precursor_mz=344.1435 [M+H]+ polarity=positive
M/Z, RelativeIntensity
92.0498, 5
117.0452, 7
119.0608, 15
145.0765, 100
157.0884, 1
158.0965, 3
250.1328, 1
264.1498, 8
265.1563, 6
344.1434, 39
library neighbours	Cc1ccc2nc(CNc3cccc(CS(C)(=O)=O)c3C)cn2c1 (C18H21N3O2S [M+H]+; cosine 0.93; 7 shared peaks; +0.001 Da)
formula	C18H21N3O2S
smiles	Cc1c(CS(C)(=O)=O)cccc1NCc1cn2c(C)cccc2n1
instrument	Bruker timsTOF Pro 2
collision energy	stepped 20/40/60 eV
ccs	171.9
